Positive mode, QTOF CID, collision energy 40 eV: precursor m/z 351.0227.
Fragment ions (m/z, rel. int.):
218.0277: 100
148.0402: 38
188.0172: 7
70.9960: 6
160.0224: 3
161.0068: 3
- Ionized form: [M+H]+
- So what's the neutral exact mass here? 350.0143
- List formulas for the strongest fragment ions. 218.0277 C11H8NO2S+; 188.0172 C10H6NOS+
- Can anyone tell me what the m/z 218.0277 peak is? C11H8NO2S+
- m/z 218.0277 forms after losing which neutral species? C2H3N3O2S
- Composition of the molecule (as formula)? C13H10N4O4S2
- What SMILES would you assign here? O=S(=O)(Cc1csc(-c2ccc3c(c2)OCO3)n1)c1nnc[nH]1
- Compound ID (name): 3-{[2-(1,3-dioxaindan-5-yl)-1,3-thiazol-4-yl]methanesulfonyl}-4H-1,2,4-triazole
